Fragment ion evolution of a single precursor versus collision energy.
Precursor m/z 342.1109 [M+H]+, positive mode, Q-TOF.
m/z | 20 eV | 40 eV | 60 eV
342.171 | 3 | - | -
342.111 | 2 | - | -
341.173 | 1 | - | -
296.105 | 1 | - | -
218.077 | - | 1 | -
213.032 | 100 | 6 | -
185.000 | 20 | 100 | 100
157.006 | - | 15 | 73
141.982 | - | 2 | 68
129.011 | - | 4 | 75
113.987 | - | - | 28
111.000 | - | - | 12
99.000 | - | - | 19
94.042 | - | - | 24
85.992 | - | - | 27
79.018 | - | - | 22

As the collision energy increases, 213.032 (C10H10ClO3+) gives way to 185.000 (C8H6ClO3+) as the dominant ion.
Q: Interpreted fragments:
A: 213.032 C10H10ClO3+; 185.000 C8H6ClO3+; 157.006 C7H6ClO2+; 129.011 C6H6ClO+; 111.000 C6H4Cl+; 79.018 C5H3O+
Q: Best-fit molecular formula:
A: C16H20ClNO5
Q: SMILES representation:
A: C(C)Oc1c(Cl)cc(C(=O)N2CCCCC2C(=O)O)cc1OC
Q: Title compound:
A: 1-(3-chloro-4-ethoxy-5-methoxybenzoyl)piperidine-2-carboxylic acid
